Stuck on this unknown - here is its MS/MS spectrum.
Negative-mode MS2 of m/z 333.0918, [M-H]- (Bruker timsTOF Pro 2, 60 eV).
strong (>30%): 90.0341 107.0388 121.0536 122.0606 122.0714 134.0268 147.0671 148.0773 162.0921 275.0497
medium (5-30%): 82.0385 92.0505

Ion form [M-H]-; neutral M computed as 333.0918 + 1.0073 = 334.0991.
formula_candidates=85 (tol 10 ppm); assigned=C16H18N2O4S; error=+1.0 ppm; rdbe=9
Breaking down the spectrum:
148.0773 C9H10NO-, loss of C7H7NO3S
122.0606 C7H8NO-, loss of C9H9NO3S
121.0536 C7H7NO-, loss of C9H10NO3S
107.0388 C6H5NO-, loss of C10H12NO3S
90.0341 C6H4N-, loss of C10H13NO4S
Fragment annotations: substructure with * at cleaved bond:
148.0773 *c1ccc(NC(=O)CC)cc1
122.0606 *Nc1ccc(C)c(O)c1
121.0536 *Nc1ccc(C)c(O)c1
107.0388 *Nc1ccc(*)c(O)c1
Match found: C16H18N2O4S / CCC(=O)Nc1ccc(S(=O)(=O)Nc2ccc(C)c(O)c2)cc1
